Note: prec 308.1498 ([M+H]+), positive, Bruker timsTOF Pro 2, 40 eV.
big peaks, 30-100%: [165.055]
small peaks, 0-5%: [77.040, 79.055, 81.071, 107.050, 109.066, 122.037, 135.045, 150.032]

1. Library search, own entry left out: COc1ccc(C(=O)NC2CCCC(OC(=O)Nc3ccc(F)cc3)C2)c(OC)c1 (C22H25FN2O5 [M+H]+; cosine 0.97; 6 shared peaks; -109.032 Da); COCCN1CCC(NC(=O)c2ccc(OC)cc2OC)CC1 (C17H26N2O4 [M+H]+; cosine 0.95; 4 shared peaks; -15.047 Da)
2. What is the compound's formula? C16H21NO5
3. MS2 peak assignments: 165.055 C9H9O3+, 122.037 C7H6O2+, 81.071 C6H9+
4. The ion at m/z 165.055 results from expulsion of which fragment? C7H13NO2
5. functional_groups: carboxylic acid; amide; methoxy; benzene ring
6. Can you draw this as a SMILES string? COc1ccc(C(=O)NC2CCC(C(=O)O)CC2)c(OC)c1
